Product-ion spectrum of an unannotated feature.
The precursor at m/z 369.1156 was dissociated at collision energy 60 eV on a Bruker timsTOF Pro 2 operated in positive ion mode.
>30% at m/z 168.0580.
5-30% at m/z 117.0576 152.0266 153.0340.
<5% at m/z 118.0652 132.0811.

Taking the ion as [M+H]+, the neutral mass is 369.1156 - 1.0073 = 368.1083 Da.
Formula: C16H21ClN4O2S, +2.6 ppm, RDBE 8 (one of 130 candidates at 10 ppm).
Which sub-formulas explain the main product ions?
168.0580 C9H11ClN+, loss of C7H11N3O2S
152.0266 C8H7ClN+, loss of C8H15N3O2S
118.0652 C8H8N+, loss of C8H14ClN3O2S
117.0576 C8H7N+, loss of C8H15ClN3O2S
Result: 1-(2-chloro-6-methylphenyl)-4-[(1-ethyl-1H-pyrazol-5-yl)sulfonyl]piperazine | C16H21ClN4O2S | O=S(=O)(c1ccnn1CC)N1CCN(c2c(C)cccc2Cl)CC1
